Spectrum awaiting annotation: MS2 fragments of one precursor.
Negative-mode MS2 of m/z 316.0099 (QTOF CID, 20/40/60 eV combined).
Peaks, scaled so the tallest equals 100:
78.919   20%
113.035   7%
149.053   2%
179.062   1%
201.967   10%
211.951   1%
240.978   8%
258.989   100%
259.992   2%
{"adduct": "[M-H]-", "formula": "C11H13BrFN3O2", "smiles": "CNC(=O)NCC(=O)Nc1cc(Br)c(F)cc1C", "name": "N-(5-bromo-4-fluoro-2-methylphenyl)-2-[(methylcarbamoyl)amino]acetamide"}
